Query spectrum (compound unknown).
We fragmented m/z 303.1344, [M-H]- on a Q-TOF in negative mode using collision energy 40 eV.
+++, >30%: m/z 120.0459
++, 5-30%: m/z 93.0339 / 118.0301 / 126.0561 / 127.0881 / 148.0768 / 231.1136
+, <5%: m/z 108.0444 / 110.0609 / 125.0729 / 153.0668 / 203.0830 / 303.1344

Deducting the [M-H]- adduct from the precursor gives 303.1344 + 1.0073 = 304.1417 Da.
formula_candidates=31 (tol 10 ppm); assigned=C16H20N2O4; error=-2.1 ppm; rdbe=8
The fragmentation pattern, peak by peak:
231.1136 C13H15N2O2-, loss of C3H4O2
126.0561 C6H8NO2-, loss of C10H11NO2
120.0459 C7H6NO-, loss of C9H13NO3
118.0301 C7H4NO-, loss of C9H15NO3
93.0339 C6H5O-, loss of C10H14N2O3
Suggested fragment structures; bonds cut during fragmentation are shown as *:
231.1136 *CCN(*)CC(=O)NC1CCOc2ccccc21
126.0561 *CN1CCCC1C(=O)O
93.0339 *Oc1ccccc1*
These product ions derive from OC(=O)C1CCCN1CC(=O)NC1CCOc2ccccc21, molecular formula C16H20N2O4.
